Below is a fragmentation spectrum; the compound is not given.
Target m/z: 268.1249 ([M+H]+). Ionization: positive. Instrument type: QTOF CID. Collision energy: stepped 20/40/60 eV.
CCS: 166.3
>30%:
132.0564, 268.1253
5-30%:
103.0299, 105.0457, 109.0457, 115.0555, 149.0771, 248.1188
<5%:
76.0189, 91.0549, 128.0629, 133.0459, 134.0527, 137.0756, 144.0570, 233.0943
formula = C16H14FN3
smiles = Cc1cc(F)cc2c1CN(c1ccc(C#N)cn1)CC2
